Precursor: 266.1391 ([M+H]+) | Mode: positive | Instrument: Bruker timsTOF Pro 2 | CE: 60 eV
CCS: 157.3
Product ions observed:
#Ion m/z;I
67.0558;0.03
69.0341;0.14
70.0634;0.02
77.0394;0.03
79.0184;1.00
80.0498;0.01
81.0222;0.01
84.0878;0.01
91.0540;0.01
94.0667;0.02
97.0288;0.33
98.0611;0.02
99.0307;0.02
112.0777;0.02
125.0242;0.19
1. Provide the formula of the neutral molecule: C14H19NO4
2. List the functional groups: carboxylic acid; tertiary amine; furan
3. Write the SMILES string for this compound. O=C(O)c1ccc(CN(CC2CCOC2)C2CC2)o1
